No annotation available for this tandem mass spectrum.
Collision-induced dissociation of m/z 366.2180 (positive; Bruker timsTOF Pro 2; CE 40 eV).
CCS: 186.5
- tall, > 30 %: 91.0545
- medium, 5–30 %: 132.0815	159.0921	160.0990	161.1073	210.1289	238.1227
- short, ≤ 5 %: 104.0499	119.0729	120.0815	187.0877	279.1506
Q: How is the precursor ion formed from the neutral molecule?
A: [M+H]+
Q: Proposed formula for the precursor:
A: C22H28N3O2+
Q: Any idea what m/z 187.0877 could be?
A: C11H11N2O+
Q: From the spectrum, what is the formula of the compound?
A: C22H27N3O2
Q: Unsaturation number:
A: 11
Q: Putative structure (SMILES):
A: CC(C)N(Cc1ccccc1)C(=O)C(=O)N1CCN(c2ccccc2)CC1
